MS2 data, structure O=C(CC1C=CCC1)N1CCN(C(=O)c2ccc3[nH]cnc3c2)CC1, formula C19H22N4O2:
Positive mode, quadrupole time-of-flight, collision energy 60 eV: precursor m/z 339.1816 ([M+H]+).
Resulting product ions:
174.066,6 C9H8N3O+; 145.040,65 C8H5N2O+;
117.045,100 C7H5N2+; 90.034,20 C6H4N+;
67.055,5 C5H7+
Collision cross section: 189.9
